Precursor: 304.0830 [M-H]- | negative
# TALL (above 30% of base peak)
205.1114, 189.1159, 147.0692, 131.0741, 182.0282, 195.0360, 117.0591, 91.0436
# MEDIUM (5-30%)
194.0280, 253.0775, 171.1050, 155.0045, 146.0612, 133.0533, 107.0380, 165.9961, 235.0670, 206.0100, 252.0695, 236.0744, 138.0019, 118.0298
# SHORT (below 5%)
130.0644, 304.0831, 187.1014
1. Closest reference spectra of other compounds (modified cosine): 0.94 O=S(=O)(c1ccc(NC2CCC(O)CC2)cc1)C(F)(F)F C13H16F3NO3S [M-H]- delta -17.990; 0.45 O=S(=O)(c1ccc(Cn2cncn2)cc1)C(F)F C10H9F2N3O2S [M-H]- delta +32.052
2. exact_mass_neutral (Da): 305.0897
3. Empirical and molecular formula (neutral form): C13H17F2NO3S
4. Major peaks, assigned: 195.0360 C9H9NO2S-; 194.0280 C9H8NO2S-; 189.1159 C12H15NO-; 182.0282 C8H8NO2S-; 131.0741 C9H9N-
5. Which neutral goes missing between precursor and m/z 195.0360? C4H7F2O
6. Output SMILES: C1CC(Nc2ccc(S(=O)(=O)C(F)F)cc2)CCC1O
7. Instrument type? Bruker timsTOF Pro 2
8. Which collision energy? 40 eV
9. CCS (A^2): 168.6
